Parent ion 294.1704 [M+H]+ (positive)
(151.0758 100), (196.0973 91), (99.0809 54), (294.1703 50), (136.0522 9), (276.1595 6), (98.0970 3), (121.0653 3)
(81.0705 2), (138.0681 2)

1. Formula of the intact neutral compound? C16H23NO4
2. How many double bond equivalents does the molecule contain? 6
3. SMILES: COc1cc(C)ccc1OCC(=O)NCC1(C)CCCO1
4. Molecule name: 2-(2-methoxy-4-methylphenoxy)-N-[(2-methyloxolan-2-yl)methyl]acetamide
5. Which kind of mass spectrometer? Bruker timsTOF Pro 2
6. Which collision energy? 20 eV
7. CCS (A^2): 170.1
